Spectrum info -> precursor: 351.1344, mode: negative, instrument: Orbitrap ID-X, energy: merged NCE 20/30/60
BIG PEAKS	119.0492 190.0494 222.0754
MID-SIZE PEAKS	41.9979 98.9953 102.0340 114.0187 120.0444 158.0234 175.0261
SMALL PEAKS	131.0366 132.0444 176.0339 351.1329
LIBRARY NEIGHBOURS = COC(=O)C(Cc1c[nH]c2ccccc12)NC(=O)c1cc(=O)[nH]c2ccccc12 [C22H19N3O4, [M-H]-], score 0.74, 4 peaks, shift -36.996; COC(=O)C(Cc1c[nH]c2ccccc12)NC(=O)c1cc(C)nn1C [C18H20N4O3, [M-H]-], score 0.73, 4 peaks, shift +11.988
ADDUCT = [M-H]-
FORMULA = C20H20N2O4
DIAGNOSTIC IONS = 41.9979 = cyanate
SMILES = O=C(NC(Cc1c[nH]c2ccccc12)C(=O)OC)c1ccccc1OC
